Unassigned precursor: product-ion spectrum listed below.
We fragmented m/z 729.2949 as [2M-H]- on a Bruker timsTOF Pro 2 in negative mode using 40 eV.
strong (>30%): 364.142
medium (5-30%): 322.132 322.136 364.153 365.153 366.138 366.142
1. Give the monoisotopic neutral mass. 365.1506
2. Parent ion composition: C36H47Cl2N6O6-
3. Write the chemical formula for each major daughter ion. 364.142 C18H23ClN3O3-; 322.132 C16H21ClN3O2-
4. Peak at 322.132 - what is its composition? C16H21ClN3O2-
5. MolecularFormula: C18H24ClN3O3
6. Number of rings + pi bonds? 8
7. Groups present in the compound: amide, benzene ring, aryl chloride
8. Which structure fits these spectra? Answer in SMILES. CC(=O)N(C)CC(=O)Nc1ccc(Cl)c(C(=O)NC2CCCCC2)c1
